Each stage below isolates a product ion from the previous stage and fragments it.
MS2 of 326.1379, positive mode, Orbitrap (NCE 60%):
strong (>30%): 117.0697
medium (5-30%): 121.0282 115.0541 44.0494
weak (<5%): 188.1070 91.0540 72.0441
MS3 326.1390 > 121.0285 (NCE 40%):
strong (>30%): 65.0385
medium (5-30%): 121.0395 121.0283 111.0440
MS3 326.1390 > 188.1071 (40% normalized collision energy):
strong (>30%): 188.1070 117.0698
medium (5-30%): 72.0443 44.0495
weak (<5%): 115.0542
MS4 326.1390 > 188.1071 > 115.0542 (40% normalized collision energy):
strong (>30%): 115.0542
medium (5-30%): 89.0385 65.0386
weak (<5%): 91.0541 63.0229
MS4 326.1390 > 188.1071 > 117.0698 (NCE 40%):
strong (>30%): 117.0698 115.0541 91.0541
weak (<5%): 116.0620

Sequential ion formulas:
C19H20NO4+ -(C12H15NO2)-> C7H5O2+
C19H20NO4+ -(C7H6O3)-> C12H14NO+ -(C3H7NO)-> C9H7+
C19H20NO4+ -(C7H6O3)-> C12H14NO+ -(C3H5NO)-> C9H9+
Adduct	[M+H]+
Formula	C19H19NO4
Smiles	O=C(O)c1ccc(OCCNC(=O)C2CCc3ccccc32)cc1
Name	4-{2-[(2,3-dihydro-1H-inden-1-yl)formamido]ethoxy}benzoic acid
